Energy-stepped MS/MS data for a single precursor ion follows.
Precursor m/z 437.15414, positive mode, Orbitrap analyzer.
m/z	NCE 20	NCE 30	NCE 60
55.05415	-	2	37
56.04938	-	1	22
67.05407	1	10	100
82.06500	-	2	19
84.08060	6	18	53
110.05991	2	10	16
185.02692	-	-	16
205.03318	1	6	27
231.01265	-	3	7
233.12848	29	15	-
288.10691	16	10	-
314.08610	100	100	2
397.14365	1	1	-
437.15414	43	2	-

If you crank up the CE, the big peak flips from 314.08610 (C12H11F3N5O2+) to 67.05407 (C5H7+).
State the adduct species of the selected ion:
[M+H]+
Which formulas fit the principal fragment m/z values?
314.08610 C12H11F3N5O2+, 288.10691 C11H13F3N5O+, 233.12848 C13H17N2O2+, 205.03318 C6H4F3N4O+, 185.02692 C6H3F2N4O+, 110.05991 C6H8NO+, 84.08060 C5H10N+, 82.06500 C5H8N+
Write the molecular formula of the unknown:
C19H19F3N6O3
Which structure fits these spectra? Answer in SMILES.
COc1ccccc1NC(=O)N1CCC(COc2ccc3nnc(C(F)(F)F)n3n2)C1
